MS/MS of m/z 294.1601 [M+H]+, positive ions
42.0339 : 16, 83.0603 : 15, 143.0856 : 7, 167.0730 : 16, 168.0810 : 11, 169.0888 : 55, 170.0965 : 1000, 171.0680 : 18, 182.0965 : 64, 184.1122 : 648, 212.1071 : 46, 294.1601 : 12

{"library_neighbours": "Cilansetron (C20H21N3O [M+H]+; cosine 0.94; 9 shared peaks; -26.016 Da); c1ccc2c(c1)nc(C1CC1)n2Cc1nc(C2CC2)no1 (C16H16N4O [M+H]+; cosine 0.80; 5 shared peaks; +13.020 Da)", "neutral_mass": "293.1528", "candidate_formulas": "C18H19N3O (0.0 ppm), C10H20F5N3O (+0.6 ppm), C10H21ClFN7 (-0.9 ppm), C8H17F2N9O (+1.4 ppm), C13H19F4N3 (+4.5 ppm); 7 CHNOPSFCl formulas within 5 ppm", "formula": "C18H19N3O", "fragments": "184.1122 C13H14N+, 182.0965 C13H12N+, 170.0965 C12H12N+", "class": "Carbazoles", "smiles": "n1(CC2CCc3c(c4ccccc4n3C)C2=O)ccnc1C", "name": "ondansetron", "instrument": "Orbitrap ID-X", "collision_energy": "NCE 45"}
